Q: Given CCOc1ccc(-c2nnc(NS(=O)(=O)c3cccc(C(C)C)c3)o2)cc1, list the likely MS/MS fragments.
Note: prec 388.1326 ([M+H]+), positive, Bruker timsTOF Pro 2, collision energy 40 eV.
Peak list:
LARGE, 30-100%	91.0547 [C7H7+],119.0859 [C9H11+],177.0536,205.0850
MEDIUM, 5-30%	117.0703 [C9H9+],121.0288,134.0478 [C7H6N2O+],147.0919 [C9H11N2+],149.0601,162.0789 [C9H10N2O+]
SMALL, 0-5%	79.0545 [C6H7+],93.0705 [C7H9+],103.0545 [C8H7+],104.0620 [C8H8+],107.0369,119.0370,122.0363,150.0674 [C7H8N3O+]
Collision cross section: 201.6
